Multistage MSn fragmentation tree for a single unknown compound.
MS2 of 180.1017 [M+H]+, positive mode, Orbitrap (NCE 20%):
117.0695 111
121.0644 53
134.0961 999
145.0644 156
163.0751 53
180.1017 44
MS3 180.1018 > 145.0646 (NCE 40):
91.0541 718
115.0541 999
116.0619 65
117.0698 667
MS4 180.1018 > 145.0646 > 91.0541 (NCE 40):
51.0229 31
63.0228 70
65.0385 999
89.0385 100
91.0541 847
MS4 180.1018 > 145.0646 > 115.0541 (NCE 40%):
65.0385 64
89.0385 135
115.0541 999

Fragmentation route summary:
C10H14NO2+ -(H5NO)-> C10H9O+ -(C3H2O)-> C7H7+
C10H14NO2+ -(H5NO)-> C10H9O+ -(CH2O)-> C9H7+
{"formula": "C10H13NO2", "smiles": "c1(CC(N)C(=O)O)ccccc1C", "name": "2-Amino-3-(o-tolyl)propanoic acid"}
